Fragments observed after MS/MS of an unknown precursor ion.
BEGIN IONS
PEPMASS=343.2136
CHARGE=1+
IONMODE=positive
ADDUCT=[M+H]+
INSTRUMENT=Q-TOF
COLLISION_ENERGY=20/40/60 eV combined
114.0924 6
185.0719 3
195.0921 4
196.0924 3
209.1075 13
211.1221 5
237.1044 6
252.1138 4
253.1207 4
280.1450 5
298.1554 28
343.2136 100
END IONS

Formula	C19H26N4O2
Smiles	CCNC(=O)c1cn(-c2ccccc2)nc1C1CCCN(CCO)C1
